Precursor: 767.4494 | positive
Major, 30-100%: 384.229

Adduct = [2M+H]+
Neutral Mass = 383.2209
Formula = C22H29N3O3
Instrument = Bruker timsTOF Pro 2
Collision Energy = 20/40/60 eV combined
Ccs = 286.3
